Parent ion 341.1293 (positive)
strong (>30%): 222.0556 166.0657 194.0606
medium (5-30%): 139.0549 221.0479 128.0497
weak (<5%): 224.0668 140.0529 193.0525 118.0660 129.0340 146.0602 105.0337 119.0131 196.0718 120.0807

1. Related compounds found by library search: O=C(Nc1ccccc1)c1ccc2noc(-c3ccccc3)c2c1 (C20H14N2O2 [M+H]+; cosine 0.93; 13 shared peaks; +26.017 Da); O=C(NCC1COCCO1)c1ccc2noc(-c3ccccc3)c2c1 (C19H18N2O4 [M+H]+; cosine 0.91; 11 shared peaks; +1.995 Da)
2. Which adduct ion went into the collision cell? [M+H]+
3. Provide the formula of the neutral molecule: C22H16N2O2
4. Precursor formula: C22H17N2O2+
5. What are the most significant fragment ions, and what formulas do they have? 222.0556 C14H8NO2+, 221.0479 C14H7NO2+, 194.0606 C13H8NO+, 166.0657 C12H8N+, 128.0497 C9H6N+
6. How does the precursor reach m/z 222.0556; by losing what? C8H9N
7. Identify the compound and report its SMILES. O=C(c1ccc2noc(-c3ccccc3)c2c1)N1CCc2ccccc21
8. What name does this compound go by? 5-(2,3-dihydro-1H-indole-1-carbonyl)-3-phenyl-2,1-benzoxazole
9. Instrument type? Bruker timsTOF Pro 2
10. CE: 40 eV
11. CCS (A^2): 184.2
